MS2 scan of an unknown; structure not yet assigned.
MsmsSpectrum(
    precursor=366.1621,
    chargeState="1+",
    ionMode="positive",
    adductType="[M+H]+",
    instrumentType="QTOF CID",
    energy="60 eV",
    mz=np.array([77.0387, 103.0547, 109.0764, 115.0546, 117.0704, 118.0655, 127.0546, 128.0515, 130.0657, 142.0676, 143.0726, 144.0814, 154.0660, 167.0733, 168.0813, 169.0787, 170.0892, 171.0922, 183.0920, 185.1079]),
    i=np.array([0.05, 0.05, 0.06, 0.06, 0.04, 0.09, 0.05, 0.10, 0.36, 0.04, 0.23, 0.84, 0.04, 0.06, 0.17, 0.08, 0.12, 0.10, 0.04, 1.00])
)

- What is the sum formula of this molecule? C21H20FN3O2
- What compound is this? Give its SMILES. Cc1nn(-c2ccccc2)c(C)c1CC(=O)N1CCOc2ccc(F)cc21
